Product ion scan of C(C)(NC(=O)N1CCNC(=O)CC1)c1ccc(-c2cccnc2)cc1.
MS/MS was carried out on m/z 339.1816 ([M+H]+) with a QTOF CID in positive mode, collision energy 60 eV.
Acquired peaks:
115.0535 33
128.0619 40
129.0697 21
153.0693 34
154.0656 60
155.0735 527
165.0701 36
166.0652 31
167.0733 860
180.0813 114
181.0794 253
182.0969 999
225.1026 134
CCS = 179.6
